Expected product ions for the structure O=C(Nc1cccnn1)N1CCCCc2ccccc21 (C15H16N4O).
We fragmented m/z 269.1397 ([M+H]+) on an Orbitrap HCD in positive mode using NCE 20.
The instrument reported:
m/z       intensité attribution
=============================
269.1399  100.0     C15H17N4O+
174.0914  40.6      C11H12NO+
148.1121  18.8      C10H14N+
146.0965  2.2       C10H12N+
146.0601  3.4       C9H8NO+
132.0445  7.6       C8H6NO+
122.0348  9.5       C5H4N3O+
